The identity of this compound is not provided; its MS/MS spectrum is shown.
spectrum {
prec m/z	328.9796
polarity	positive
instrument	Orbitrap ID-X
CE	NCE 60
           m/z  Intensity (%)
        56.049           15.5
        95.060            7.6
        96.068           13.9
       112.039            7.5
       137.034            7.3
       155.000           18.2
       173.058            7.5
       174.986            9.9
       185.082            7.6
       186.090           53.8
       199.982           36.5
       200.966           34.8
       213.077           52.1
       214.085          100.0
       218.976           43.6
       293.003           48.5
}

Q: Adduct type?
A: [M+H]+
Q: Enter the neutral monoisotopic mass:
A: 327.9727
Q: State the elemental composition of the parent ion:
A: C11H11BrClN4O+
Q: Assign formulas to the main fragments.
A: 214.085 C11H10N4O+; 213.077 C11H9N4O+; 186.090 C10H10N4+
Q: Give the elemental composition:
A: C11H10BrClN4O
Q: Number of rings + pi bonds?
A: 8
Q: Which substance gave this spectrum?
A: 4-bromo-N-(2-chloro-3-pyridinyl)-1,5-dimethyl-1H-pyrazole-3-carboxamide
Q: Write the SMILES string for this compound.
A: Cc1c(Br)c(C(=O)Nc2cccnc2Cl)nn1C
